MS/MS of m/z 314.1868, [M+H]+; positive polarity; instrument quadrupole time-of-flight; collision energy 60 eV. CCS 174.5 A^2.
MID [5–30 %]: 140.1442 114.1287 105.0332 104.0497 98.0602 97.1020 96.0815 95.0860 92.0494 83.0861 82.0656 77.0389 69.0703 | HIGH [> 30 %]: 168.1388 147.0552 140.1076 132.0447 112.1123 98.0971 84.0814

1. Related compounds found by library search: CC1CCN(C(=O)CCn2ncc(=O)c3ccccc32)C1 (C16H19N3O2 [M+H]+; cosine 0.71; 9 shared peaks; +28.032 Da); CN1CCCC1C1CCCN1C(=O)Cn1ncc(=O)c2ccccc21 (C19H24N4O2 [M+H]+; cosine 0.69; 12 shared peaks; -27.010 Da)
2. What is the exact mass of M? 313.1790
3. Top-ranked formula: C18H23N3O2
4. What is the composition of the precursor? C18H24N3O2+
5. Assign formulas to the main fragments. 168.1388 C10H18NO+, 112.1123 C7H14N+, 84.0814 C5H10N+
6. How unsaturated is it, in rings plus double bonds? 9
7. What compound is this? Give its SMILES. CC1CCCN(C(=O)CCn2ncc(=O)c3ccccc32)CC1
8. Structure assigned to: 1-[3-(4-methylazepan-1-yl)-3-oxopropyl]-1,4-dihydrocinnolin-4-one
